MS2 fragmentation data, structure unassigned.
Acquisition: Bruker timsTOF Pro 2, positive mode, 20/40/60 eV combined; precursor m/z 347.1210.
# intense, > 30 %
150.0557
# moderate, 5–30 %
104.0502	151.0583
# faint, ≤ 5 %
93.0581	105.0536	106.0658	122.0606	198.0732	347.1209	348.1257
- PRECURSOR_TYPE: [M+H]+
- Monoisotopic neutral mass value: 346.1129
- What's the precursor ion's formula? C18H17F2N2O3+
- MolecularFormula: C18H16F2N2O3
- Determine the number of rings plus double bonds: 11
- Groups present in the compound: carboxylic acid, amide, benzene ring, pyridine, aryl fluoride
- Inferred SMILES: O=C(O)C(Cc1ccncc1)NC(=O)C1CC1c1ccc(F)c(F)c1
